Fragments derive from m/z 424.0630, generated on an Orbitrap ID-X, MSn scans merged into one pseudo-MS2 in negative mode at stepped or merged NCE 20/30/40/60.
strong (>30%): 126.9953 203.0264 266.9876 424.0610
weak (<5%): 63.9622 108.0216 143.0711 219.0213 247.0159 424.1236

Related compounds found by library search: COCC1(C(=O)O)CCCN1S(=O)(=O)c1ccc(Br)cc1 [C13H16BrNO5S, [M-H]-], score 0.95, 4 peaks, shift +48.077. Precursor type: [M-H]-. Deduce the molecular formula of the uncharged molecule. C19H20ClNO6S. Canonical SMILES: O=C(NO)C1(CS(=O)(=O)c2ccc(Oc3ccc(Cl)cc3)cc2)CCOCC1.
